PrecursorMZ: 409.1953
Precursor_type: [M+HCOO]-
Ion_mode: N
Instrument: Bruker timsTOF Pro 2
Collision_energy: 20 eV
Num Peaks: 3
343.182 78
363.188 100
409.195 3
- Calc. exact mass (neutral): 364.1962
- Candidate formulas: C13H26F2N8S (+0.5 ppm), C20H26F2N2O2 (+2.4 ppm), C19H28N2O5 (-7.5 ppm); 44 CHNOPSFCl formulas within 10 ppm
- From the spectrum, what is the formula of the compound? C20H26F2N2O2
- Annotation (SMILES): O=C(CCc1cccc(F)c1F)NC1CCN(C(=O)C2CCCCC2)C1
